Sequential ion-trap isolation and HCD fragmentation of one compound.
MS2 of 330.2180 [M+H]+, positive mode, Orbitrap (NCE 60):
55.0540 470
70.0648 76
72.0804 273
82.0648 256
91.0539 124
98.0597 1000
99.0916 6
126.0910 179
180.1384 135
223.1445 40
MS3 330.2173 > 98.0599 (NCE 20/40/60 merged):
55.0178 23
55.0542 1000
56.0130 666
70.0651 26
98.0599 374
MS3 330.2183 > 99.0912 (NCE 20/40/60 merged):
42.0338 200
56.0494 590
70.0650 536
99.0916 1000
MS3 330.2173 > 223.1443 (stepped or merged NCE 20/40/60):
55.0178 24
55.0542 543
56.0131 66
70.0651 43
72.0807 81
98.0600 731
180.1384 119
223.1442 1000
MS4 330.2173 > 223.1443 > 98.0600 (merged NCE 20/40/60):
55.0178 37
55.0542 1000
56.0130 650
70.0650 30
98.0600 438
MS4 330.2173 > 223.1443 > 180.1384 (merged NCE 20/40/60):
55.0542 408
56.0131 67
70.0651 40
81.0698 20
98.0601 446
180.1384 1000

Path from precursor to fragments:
C19H28N3O2+ -(C14H20N2O)-> C5H8NO+
C19H28N3O2+ -(C14H17NO2)-> C5H11N2+
C19H28N3O2+ -(C7H9N)-> C12H19N2O2+ -(C7H11NO)-> C5H8NO+
C19H28N3O2+ -(C7H9N)-> C12H19N2O2+ -(CHNO)-> C11H18NO+
Formula	C19H27N3O2
Smiles	O=C(CC1CCN(C(=O)NCc2ccccc2)CC1)N1CCCC1
